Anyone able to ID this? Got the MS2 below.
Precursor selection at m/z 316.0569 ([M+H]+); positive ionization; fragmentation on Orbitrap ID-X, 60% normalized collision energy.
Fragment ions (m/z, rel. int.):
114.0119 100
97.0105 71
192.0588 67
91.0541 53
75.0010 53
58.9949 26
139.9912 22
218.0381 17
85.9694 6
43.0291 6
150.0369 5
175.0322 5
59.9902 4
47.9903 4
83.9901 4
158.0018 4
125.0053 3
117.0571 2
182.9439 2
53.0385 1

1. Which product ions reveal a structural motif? 91.0541 = benzyl/tropylium
2. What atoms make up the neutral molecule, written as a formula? C15H13N3OS2
3. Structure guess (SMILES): O=C(Cc1cccs1)Nc1nnc(Cc2ccccc2)s1
4. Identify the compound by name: N-(5-benzyl-1,3,4-thiadiazol-2-yl)-2-(thiophen-2-yl)acetamide
